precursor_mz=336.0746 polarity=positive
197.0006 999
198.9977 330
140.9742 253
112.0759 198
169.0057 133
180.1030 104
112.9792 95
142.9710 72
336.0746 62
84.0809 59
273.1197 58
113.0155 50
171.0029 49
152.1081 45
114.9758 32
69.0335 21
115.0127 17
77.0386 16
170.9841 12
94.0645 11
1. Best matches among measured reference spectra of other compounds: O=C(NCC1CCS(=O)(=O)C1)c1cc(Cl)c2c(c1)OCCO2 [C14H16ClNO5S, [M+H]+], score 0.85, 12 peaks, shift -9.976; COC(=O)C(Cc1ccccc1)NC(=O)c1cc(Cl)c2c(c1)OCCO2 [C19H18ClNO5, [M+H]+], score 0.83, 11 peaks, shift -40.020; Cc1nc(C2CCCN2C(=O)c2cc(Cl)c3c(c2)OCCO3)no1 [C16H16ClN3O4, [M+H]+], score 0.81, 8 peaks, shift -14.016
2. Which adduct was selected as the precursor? [M+H]+
3. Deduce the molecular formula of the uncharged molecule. C15H14ClN3O4
4. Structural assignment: O=C(c1cc(Cl)c2c(c1)OCCO2)N1CCCC1c1ncon1
5. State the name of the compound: 3-[1-(8-chloro-2,3-dihydro-1,4-benzodioxine-6-carbonyl)pyrrolidin-2-yl]-1,2,4-oxadiazole
6. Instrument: Bruker timsTOF Pro 2
7. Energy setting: stepped 20/40/60 eV
8. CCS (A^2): 174.9
